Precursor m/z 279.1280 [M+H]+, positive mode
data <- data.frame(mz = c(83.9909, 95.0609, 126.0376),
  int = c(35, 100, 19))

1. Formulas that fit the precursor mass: C13H18N4OS (+2.1 ppm), C12H20ClFN2O2 (+3.6 ppm), C18H15FN2 (-4.3 ppm); 21 CHNOPSFCl formulas within 10 ppm
2. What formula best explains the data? C13H18N4OS
3. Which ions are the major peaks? 126.0376 C6H8NS+, 95.0609 C5H7N2+, 83.9909 C3H2NS+
4. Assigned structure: CC(C)c1ncc(C(=O)N(C)Cc2nccn2C)s1
5. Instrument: Bruker timsTOF Pro 2
6. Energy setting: 60 eV
7. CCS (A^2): 169.5
